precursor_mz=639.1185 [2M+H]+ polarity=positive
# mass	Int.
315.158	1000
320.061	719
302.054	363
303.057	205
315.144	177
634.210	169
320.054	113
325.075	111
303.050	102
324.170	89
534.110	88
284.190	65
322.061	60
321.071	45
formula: C12H17NO5S2
rdbe: 5
groups: carboxylic acid; sulfonamide; benzene ring
smiles: Cc1ccc(S(=O)(=O)NCCS(C)=O)c(C)c1C(=O)O
instrument: Bruker timsTOF Pro 2
collision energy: 20/40/60 eV combined
ccs: 230.6
